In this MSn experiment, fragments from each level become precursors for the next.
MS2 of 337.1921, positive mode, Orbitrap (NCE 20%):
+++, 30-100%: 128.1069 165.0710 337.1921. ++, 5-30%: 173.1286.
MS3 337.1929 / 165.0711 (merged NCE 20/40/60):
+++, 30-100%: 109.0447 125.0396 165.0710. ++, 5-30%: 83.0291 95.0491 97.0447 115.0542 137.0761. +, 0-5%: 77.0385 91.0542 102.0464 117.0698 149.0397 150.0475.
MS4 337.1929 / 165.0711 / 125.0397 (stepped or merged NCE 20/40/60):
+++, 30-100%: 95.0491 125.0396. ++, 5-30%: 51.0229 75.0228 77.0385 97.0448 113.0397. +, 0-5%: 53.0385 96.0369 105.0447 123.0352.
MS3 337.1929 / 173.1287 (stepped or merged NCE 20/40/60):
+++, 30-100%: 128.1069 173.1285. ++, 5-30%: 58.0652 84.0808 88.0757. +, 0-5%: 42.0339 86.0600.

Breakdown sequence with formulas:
C18H26FN2O3+, minus C8H16N2O2 gives C10H10FO+, minus C3H4 gives C7H6FO+
C18H26FN2O3+, minus C10H9FO gives C8H17N2O2+
Adduct	[M+H]+
Formula	C18H25FN2O3
Smiles	CC(C)(C(=O)NC1CCCOc2cc(F)ccc21)N1CCOCC1
